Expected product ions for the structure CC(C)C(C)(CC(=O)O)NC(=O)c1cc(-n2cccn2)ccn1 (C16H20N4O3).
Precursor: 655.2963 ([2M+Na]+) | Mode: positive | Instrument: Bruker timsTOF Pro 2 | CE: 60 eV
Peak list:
211.059 ... 100
212.044 ... 49
158.060 ... 6
172.048 ... 4
150.089 ... 3
168.053 ... 3
